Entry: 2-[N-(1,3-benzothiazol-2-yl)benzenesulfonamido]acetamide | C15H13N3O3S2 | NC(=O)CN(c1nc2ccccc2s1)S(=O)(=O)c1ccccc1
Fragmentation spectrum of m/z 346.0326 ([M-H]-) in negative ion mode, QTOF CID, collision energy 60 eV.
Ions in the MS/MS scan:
77.039,30 = C6H5-
78.973,247
79.980,129
92.051,1000
93.034,81
103.968,145
117.046,199
141.002,53 = C6H5O2S-
148.009,79
156.014,406 = C6H6NO2S-
181.008,410
